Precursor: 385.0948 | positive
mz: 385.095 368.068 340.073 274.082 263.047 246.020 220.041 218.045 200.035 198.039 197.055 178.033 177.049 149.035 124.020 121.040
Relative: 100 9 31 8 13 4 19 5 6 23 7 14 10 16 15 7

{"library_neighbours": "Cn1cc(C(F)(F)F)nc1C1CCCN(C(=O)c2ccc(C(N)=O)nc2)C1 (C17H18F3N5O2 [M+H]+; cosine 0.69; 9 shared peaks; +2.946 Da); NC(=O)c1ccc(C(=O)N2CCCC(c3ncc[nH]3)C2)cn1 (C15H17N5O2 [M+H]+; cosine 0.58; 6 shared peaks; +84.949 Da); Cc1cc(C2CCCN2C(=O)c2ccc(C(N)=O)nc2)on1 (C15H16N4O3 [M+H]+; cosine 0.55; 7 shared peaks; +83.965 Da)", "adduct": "[M+H]+", "formula": "C16H15F3N4O2S", "fragments": "368.068 C16H13F3N3O2S+, 340.073 C15H13F3N3OS+, 263.047 C10H10F3N2OS+, 246.020 C10H7F3NOS+, 220.041 C9H9F3NS+", "neutral_losses": "H3N (ammonia) to 368.068; CH3NO (formamide (or NH3 + CO)) to 340.073", "smiles": "NC(=O)c1ccc(C(=O)N2CCCC(c3nc(C(F)(F)F)cs3)C2)cn1", "name": "5-{3-[4-(trifluoromethyl)-1,3-thiazol-2-yl]piperidine-1-carbonyl}pyridine-2-carboxamide", "instrument": "Bruker timsTOF Pro 2", "collision_energy": "stepped 20/40/60 eV", "ccs": "180.2"}
